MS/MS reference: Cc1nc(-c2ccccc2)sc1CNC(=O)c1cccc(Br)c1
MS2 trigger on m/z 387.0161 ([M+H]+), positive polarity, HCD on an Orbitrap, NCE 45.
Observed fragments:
# above 30% of base peak
188.0530
# 5-30%
85.0106, 121.0106, 176.0531, 182.9442, 387.0165
# below 5%
104.0495
